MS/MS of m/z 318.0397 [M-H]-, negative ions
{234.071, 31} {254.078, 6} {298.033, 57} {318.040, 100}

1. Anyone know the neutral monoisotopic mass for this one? 319.0479
2. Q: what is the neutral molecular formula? C16H11F2NO2S
3. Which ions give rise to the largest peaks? 298.033 C16H9FNO2S-
4. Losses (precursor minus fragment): FH (hydrogen fluoride) to 298.033
5. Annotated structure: O=S(=O)(Nc1ccc2ccccc2c1)c1c(F)cccc1F
6. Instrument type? Orbitrap ID-X
7. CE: NCE 20
